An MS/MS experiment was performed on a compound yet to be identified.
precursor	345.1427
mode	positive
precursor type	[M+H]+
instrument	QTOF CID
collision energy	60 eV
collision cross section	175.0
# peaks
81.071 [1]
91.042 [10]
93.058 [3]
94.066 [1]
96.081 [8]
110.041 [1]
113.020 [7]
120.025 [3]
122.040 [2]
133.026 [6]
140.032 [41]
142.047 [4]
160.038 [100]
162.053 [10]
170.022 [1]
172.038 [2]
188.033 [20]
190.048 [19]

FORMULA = C16H19F3N2O3
SMILES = Cc1ncc(C(F)(F)F)cc1C(=O)N1CCCC(CC(=O)O)CC1
